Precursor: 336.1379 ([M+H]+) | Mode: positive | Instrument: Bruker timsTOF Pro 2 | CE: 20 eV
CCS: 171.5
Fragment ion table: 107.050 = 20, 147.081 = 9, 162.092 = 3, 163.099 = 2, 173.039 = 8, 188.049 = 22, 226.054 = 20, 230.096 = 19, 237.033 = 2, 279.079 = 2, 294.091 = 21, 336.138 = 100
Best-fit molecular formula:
C16H21N3O3S
Putative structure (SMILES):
CC1CN(S(=O)(=O)c2cnn(C(C)C)c2)Cc2ccccc2O1
